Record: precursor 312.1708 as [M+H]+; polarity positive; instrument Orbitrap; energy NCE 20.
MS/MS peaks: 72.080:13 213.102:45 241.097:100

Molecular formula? C18H21N3O2. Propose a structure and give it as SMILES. Cc1ccc(-c2ccc(=O)n(C(C)C(=O)N3CCCC3)n2)cc1.
